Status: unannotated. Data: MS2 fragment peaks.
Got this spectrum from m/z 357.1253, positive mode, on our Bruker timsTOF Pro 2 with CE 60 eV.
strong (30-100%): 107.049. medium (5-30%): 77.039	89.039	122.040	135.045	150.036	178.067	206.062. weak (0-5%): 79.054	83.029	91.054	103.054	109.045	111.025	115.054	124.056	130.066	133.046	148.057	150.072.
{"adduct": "[M+H]+", "fragments": "206.062 C11H9FNO2+, 178.067 C10H9FNO+, 150.036 C8H5FNO+, 107.049 C7H7O+, 77.039 C6H5+", "diagnostic_ions": "109.045 = fluorobenzyl, 91.054 = benzyl/tropylium, 77.039 = phenyl", "formula": "C19H17FN2O4", "rdbe": "12", "smiles": "O=C(O)c1ccc(CNC(=O)c2cc(N3CCCC3=O)ccc2F)cc1"}
